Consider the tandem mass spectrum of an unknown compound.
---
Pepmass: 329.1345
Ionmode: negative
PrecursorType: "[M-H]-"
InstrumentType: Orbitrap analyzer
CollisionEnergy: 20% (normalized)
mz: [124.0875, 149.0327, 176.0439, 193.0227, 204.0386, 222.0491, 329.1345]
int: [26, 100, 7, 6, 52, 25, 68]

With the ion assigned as [M-H]-, the free molecule has mass 329.1345 + 1.0073 = 330.1418.
My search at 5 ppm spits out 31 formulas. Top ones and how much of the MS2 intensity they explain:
C9H23ClN6O5 -0.2 ppm, 74%
C13H17F3N6O +0.6 ppm, 100%
C11H22N8S2 +2.7 ppm, 82%
C14H22N2O7 -2.8 ppm, 88%
C10H18F4N6O2 -2.9 ppm, 76%
For C13H17F3N6O, m/z 124.0875 corresponds to C6H10N3-; C14H22N2O7 offers no such fragment.
Top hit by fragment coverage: C13H17F3N6O [+0.6 ppm, RDBE 7]
Interpretation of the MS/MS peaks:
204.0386 C7H5F3N3O-, loss of C6H11N3
176.0439 C6H5F3N3-, loss of C7H11N3O
149.0327 C5H4F3N2-, loss of C8H12N4O
124.0875 C6H10N3-, loss of C7H6F3N3O
Explained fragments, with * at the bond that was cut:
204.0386 *C(=O)NCc1cc(C(F)(F)F)nn1C
176.0439 *NCc1cc(C(F)(F)F)nn1C
149.0327 *c1cc(C(F)(F)F)nn1C
124.0875 *Nc1cn(C)nc1CC
It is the C13H17F3N6O compound drawn as CCc1nn(C)cc1NC(=O)NCc1cc(C(F)(F)F)nn1C.
